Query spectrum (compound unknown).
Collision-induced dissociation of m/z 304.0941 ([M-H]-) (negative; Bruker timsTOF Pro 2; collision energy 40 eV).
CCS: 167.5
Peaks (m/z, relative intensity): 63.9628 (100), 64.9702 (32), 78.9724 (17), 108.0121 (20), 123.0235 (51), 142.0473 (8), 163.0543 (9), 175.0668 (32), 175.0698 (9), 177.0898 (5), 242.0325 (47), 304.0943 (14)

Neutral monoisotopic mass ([M-H]-): 304.0941 + 1.0073 = 305.1014 Da
45 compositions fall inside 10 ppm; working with C12H17F2N3O2S (+1.4 ppm; RDBE 5).
The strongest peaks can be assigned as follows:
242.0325 C10H8F2N2OS-, loss of C2H8NO
175.0668 C10H8FN2-, loss of C2H8FNO2S
123.0235 C2H7N2O2S-, loss of C10H9F2N
108.0121 C2H6NO2S-, loss of C10H10F2N2
78.9724 HNO2S-, loss of C12H15F2N2
64.9702 HO2S-, loss of C12H15F2N3
63.9628 O2S-, loss of C12H16F2N3
Here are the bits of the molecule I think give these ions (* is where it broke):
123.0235 *NS(=O)(=O)N(C)C
108.0121 *S(=O)(=O)N(C)C
78.9724 *NS(*)(=O)=O
Thus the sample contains {[1-(2,4-difluorophenyl)pyrrolidin-3-yl]sulfamoyl}dimethylamine (C12H17F2N3O2S), drawn as CN(C)S(=O)(=O)NC1CCN(c2ccc(F)cc2F)C1.
